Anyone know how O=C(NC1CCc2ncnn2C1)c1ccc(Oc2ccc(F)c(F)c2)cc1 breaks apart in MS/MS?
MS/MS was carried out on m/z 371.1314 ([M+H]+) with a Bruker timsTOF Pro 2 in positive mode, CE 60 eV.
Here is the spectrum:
**dominant (over 30%)** 151.0358 177.0516 [C11H7F2+] 233.0413 [C13H7F2O2+]
**intermediate (5 to 30%)** 78.0340 [C5H4N+] 96.0559 [C4H6N3+] 122.0716 [C6H8N3+] 157.0455
**minor (up to 5%)** 83.0478 [C5H7O+] 95.0606 [C5H7N2+] 110.0713 [C5H8N3+] 205.0459 [C12H7F2O+] 232.0570 [C13H8F2NO+]
Ion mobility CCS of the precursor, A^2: 195.8
